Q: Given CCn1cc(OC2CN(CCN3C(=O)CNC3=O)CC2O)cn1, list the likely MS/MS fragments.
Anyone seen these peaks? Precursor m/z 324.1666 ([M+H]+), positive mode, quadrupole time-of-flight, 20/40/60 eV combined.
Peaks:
<pre>
(82.0650,3)
(99.0557,34)
(113.0715,2)
(127.0507,61)
(156.0774,30)
(194.0930,6)
(196.1086,19)
(198.1229,3)
(324.1673,100)
</pre>
